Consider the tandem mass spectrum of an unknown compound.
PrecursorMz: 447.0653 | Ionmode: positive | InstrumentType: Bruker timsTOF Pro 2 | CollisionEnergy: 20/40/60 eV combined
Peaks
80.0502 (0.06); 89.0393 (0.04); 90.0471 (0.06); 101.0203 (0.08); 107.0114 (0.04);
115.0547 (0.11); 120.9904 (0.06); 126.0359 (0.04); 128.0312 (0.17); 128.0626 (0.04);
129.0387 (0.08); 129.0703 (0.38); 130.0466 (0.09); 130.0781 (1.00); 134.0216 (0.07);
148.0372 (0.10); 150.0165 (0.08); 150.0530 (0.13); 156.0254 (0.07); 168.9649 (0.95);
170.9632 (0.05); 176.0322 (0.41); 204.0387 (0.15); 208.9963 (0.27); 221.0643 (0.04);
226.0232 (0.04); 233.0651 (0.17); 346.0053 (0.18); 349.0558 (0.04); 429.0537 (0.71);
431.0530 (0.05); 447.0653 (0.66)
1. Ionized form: [M+H]+
2. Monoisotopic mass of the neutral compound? 446.0565
3. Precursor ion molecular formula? C17H19BrF3N4O2+
4. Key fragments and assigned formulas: 429.0537 C17H17BrF3N4O+, 221.0643 C7H8F3N4O+, 208.9963 C10H10Br+, 168.9649 C7H6Br+, 129.0703 C10H9+, 115.0547 C9H7+
5. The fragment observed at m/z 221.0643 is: C7H8F3N4O+
6. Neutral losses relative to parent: H2O (water) to 429.0537
7. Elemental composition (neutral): C17H18BrF3N4O2
8. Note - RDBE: 9
9. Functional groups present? amide, alcohol, benzene ring, trifluoromethyl, aryl bromide
10. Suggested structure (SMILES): O=C(NCC(CO)Cc1ccc(Br)cc1)c1nnn(C2CC2)c1C(F)(F)F
